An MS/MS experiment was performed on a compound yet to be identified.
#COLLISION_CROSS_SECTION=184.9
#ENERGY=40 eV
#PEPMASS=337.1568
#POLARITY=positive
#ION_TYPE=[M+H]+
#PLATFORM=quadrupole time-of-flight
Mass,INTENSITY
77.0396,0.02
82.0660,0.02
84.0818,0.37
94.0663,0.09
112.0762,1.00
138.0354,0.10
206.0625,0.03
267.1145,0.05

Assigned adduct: [M+H]+. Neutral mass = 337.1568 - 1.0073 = 336.1495 Da.
Accurate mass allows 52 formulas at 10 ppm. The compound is C17H21FN2O4 (+2.9 ppm, 8 rings plus double bonds).
Annotated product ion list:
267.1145 C13H16FN2O3+, loss of C4H6O
206.0625 C11H9FNO2+, loss of C6H13NO2
138.0354 C7H5FNO+, loss of C10H17NO3
112.0762 C6H10NO+, loss of C11H12FNO3
84.0818 C5H10N+, loss of C12H12FNO4; tetrahydropyridinium (piperidine type)
Each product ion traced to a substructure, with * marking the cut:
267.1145 *N1CCC(C(=O)Nc2ccc(C(=O)O)cc2F)CC1
84.0818 *C1CCN(*)CC1
Candidate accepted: CC(C)C(=O)N1CCC(C(=O)Nc2ccc(C(=O)O)cc2F)CC1, C17H21FN2O4.
